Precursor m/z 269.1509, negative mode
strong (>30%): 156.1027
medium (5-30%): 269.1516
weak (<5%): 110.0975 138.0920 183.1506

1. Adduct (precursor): [M-H]-
2. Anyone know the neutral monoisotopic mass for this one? 270.1580
3. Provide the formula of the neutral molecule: C13H22N2O4
4. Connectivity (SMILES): C(=O)(O)CCC1CCCCN1C(=O)CN(C)C(C)=O
5. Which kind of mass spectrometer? Bruker timsTOF Pro 2
6. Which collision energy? stepped 20/40/60 eV
7. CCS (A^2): 167.3
